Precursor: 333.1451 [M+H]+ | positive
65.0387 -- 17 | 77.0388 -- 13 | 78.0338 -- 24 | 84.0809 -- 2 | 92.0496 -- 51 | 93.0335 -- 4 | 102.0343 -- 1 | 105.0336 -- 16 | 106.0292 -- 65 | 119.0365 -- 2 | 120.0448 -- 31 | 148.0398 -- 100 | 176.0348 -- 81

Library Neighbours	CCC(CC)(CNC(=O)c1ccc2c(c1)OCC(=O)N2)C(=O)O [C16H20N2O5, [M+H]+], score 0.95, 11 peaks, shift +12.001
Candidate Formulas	C8H22F2N8S2 (+0.4 ppm), C17H20N2O5 (+1.8 ppm), C15H22F2N2O2S (+2.5 ppm), C11H22F2N2O7 (-5.1 ppm), C12H26FO7P (-6.6 ppm); 61 CHNOPSFCl formulas within 10 ppm
Formula	C17H20N2O5
Smiles	c1(C(=O)N2CCCC(C(=O)OCC)C2)ccc2c(c1)OCC(=O)N2
Name	ethyl 1-(3-oxo-3,4-dihydro-2H-1,4-benzoxazine-7-carbonyl)piperidine-3-carboxylate
Instrument	Bruker timsTOF Pro 2
Collision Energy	60 eV
Ccs	179.4
